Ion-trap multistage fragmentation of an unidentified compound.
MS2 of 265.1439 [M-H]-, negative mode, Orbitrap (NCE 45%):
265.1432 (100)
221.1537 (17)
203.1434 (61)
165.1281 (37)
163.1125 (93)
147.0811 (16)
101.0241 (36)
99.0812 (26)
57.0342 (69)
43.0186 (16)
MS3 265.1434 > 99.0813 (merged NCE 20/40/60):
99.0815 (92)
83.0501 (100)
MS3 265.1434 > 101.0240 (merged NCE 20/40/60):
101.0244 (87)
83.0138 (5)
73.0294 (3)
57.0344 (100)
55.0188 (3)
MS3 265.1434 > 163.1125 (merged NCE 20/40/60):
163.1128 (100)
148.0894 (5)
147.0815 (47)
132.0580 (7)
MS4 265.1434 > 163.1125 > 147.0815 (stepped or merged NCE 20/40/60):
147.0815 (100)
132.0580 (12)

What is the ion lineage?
C15H21O4- -(C9H10O3)-> C6H11O-
C15H21O4- -(C11H16O)-> C4H5O3-
C15H21O4- -(C4H6O3)-> C11H15O- -(CH4)-> C10H11O-
FORMULA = C15H22O4
SMILES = CC1C(=O)CC2C3C(O)CC(C(=O)O)C12CC3(C)C
